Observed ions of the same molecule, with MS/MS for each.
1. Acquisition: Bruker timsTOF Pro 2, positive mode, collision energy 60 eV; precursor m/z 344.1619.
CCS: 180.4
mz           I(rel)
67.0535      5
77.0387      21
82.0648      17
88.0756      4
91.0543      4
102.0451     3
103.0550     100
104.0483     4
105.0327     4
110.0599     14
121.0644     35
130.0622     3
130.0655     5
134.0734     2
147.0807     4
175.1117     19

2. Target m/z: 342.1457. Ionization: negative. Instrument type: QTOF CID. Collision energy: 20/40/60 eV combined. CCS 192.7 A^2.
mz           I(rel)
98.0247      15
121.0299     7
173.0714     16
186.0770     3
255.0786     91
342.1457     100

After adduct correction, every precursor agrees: 343.1546 from 344.1619 as [M+H]+, 343.1530 from 342.1457 as [M-H]-.
FORMULA	C18H21N3O4
FRAGMENTS	from the [M-H]- precursor, 255.0786 C14H11N2O3-; 173.0714 C10H9N2O-; 121.0299 C7H5O2-; 98.0247 C4H4NO2-
NAME	1-(2-methoxyethyl)-5-oxo-N-[(2-phenyl-1,3-oxazol-4-yl)methyl]pyrrolidine-3-carboxamide
SMILES	COCCN1CC(C(=O)NCc2coc(-c3ccccc3)n2)CC1=O
